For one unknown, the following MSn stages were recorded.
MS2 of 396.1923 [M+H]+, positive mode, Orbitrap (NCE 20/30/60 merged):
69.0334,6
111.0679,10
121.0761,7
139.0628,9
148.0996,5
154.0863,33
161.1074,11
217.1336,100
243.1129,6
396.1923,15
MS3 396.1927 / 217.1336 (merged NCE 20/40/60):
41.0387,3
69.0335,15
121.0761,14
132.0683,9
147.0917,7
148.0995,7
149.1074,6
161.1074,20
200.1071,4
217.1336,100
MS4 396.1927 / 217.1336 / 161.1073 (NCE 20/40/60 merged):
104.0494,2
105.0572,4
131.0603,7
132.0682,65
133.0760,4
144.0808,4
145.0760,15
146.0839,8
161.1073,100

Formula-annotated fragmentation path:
C22H26N3O4+, minus C9H9NO3 gives C13H17N2O+, minus C3H4O gives C10H13N2+
1. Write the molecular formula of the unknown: C22H25N3O4
2. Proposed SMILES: COc1cc(NC(=O)Nc2ccc3c(c2)CCCN3C(=O)C2CC2)cc(OC)c1
